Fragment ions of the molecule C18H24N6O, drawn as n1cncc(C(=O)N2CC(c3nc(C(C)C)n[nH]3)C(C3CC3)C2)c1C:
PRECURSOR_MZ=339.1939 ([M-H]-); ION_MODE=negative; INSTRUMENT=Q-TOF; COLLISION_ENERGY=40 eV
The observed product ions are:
Strong (> 30 %) | 190.135, 339.194
Medium (5–30 %) | 93.047, 123.080, 174.104, 188.120, 219.162
Collision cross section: 196.6
